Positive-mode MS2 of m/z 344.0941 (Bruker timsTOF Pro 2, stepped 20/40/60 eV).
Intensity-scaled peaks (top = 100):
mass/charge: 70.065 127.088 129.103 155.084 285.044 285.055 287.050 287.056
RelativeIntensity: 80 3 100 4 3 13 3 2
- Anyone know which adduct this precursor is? [M+H]+
- If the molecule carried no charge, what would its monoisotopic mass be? 343.0854
- Write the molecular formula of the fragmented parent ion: C15H20Cl2N3O2+
- Give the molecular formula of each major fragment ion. 285.055 C13H15Cl2N2O+; 129.103 C6H13N2O+; 70.065 C4H8N+
- What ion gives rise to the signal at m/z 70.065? C4H8N+
- What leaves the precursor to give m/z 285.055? C2H5NO
- Class-specific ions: 70.065 = pyrrolinium (proline/pyrrolidine immonium)
- What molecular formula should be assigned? C15H19Cl2N3O2
- Double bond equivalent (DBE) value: 7
- Groups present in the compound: amide, urea, benzene ring, pyrrolidine, aryl chloride
- Deduced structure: CNC(=O)C1CCCN1C(=O)NCCc1cc(Cl)cc(Cl)c1
